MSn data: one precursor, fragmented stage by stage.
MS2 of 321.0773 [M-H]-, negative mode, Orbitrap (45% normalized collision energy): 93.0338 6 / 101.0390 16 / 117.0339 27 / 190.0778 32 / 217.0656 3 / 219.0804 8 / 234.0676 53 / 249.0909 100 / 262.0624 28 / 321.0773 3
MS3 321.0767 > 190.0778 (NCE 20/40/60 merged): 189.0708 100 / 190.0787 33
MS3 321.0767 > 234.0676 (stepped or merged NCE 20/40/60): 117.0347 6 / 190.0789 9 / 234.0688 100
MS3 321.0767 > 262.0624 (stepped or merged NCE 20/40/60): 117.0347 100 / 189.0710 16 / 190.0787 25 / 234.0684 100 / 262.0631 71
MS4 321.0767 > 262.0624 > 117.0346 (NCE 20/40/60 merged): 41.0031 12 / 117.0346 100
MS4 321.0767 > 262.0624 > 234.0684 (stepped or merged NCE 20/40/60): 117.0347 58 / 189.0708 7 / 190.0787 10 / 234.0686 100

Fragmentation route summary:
C19H13O5- -(C4H3O5)-> C15H10-
C19H13O5- -(C3H3O3)-> C16H10O2-
C19H13O5- -(C2H3O2)-> C17H10O3- -(C9H5O2)-> C8H5O-
C19H13O5- -(C2H3O2)-> C17H10O3- -(CO)-> C16H10O2-
FORMULA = C19H14O5
CLASS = Dihydrofurans
NP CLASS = Shikimates and Phenylpropanoids / Diazotetronic acids and derivatives
SMILES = COC(=O)C(=C1OC(=O)C(c2ccccc2)=C1O)c1ccccc1
NAME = vulpinic acid
